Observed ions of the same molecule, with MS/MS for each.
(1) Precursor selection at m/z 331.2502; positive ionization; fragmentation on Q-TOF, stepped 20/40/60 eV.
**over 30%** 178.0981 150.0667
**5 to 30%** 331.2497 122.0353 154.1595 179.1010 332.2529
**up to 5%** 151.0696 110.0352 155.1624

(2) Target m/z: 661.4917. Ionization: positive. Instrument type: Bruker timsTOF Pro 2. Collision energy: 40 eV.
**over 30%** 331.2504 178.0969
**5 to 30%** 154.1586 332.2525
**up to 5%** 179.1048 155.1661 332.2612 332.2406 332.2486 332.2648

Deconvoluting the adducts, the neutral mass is 330.2429 from 331.2502 as [M+H]+, 330.2422 from 661.4917 as [2M+H]+.
1. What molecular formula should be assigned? C19H30N4O
2. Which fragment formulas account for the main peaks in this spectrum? from the [2M+H]+ precursor, 331.2504 C19H31N4O+; 178.0969 C9H12N3O+; 154.1586 C10H20N+
3. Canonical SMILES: CCn1nc(NC(=O)N(CC2CCCCC2)C2CC2)cc1C1CC1
